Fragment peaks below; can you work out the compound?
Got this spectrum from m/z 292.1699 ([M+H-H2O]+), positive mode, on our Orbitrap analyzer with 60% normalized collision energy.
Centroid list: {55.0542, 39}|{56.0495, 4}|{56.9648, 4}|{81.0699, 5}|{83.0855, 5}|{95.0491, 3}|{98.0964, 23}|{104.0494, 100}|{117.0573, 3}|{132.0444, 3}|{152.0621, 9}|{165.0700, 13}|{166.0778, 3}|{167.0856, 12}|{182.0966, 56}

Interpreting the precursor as [M+H-H2O]+ gives M = 292.1699 + 17.0033, i.e. 309.1732 Da.
Q: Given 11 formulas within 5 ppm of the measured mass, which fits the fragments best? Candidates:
C11H25FN5O2P +0.6 ppm, 58%
C20H23NO2 +1.0 ppm, 99%
C10H21F2N7O2 +2.3 ppm, 58%
C17H24FNO3 -2.7 ppm, 66%
Selected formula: C20H23NO2 (error +1.0 ppm, RDBE 10).
Going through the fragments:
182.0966 C13H12N+, loss of C7H10O
167.0856 C13H11+, loss of C7H11NO
165.0700 C13H9+, loss of C7H13NO
104.0494 C7H6N+, loss of C13H16O
98.0964 C6H12N+, loss of C14H10O
83.0855 C6H11+, loss of C14H11NO
55.0542 C4H7+, loss of C16H15NO
Bond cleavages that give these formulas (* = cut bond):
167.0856 *C(*)(c1ccccc1)c1ccccc1
165.0700 *C(*)(c1ccccc1)c1ccccc1
98.0964 *NC1CCCCC1
83.0855 *C1CCCCC1
So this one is Benzenamine, N-cyclohexyl-alpha-hydroxy-alpha-phenyl-, C20H23NO2, with SMILES O=C(NC1CCCCC1)C(O)(c1ccccc1)c1ccccc1.
